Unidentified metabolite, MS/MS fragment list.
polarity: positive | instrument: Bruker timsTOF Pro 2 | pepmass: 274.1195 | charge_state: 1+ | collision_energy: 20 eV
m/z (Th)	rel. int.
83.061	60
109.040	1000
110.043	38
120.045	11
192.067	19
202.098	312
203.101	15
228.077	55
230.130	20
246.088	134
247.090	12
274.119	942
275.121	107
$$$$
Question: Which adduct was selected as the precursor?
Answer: [M+H]+
Question: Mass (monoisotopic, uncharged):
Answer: 273.1113
Question: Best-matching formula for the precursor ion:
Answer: C14H16N3O3+
Question: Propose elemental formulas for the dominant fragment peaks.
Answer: 246.088 C12H12N3O3+, 228.077 C12H10N3O2+, 202.098 C11H12N3O+, 109.040 C5H5N2O+, 83.061 C4H7N2+
Question: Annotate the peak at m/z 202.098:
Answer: C11H12N3O+
Question: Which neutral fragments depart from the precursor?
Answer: C2H4 (ethylene) to 246.088, C2H6O (ethanol) to 228.077
Question: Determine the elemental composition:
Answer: C14H15N3O3
Question: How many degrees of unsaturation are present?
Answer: 9
Question: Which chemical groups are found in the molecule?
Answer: ester, amide, benzene ring, pyrazole
Question: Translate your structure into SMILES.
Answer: CCOC(=O)c1ccc(NC(=O)c2cnn(C)c2)cc1
